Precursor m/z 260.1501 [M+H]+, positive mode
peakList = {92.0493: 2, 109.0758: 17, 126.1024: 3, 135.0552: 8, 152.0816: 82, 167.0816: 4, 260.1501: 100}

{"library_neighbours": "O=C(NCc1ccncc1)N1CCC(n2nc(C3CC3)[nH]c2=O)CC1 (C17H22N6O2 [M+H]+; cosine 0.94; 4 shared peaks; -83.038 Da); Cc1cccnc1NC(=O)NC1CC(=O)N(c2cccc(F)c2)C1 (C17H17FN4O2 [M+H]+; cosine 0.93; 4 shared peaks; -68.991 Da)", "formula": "C13H17N5O", "fragments": "152.0816 C7H10N3O+, 135.0552 C7H7N2O+, 109.0758 C6H9N2+", "smiles": "Cc1nn(C)c(C)c1NC(=O)NCc1cccnc1", "instrument": "Orbitrap ID-X", "collision_energy": "20% (normalized)"}
